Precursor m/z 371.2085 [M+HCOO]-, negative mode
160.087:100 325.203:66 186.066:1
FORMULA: C19H26N4O
FRAGMENTS: 325.203 C19H25N4O-; 160.087 C9H10N3-
GROUPS: urea; benzene ring; imidazole
SMILES: CC(NC(=O)NC1CCC2CCCC2C1)c1nc2ccccc2[nH]1
INSTRUMENT: Orbitrap ID-X
COLLISION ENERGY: NCE 20%
